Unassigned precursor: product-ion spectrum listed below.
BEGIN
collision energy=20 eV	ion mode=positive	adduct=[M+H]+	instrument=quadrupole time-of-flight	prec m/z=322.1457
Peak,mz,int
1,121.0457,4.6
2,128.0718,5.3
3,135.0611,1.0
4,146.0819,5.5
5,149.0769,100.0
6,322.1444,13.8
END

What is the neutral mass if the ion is [M+H]+? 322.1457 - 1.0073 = 321.1384 Da.
Of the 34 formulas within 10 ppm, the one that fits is C17H20FNO4 (+2.5 ppm, RDBE 8).
Fragment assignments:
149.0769 C10H10F+, loss of C7H11NO4
146.0819 C6H12NO3+, loss of C11H9FO
128.0718 C6H10NO2+, loss of C11H11FO2
121.0457 C8H6F+, loss of C9H15NO4
Likely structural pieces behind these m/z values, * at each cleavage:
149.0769 *C1(c2ccc(F)cc2)CCC1
146.0819 *N1CCOC(CC(=O)O)C1
The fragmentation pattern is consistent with C1CN(C(=O)C2(c3ccc(F)cc3)CCC2)CC(CC(=O)O)O1, formula C17H20FNO4.
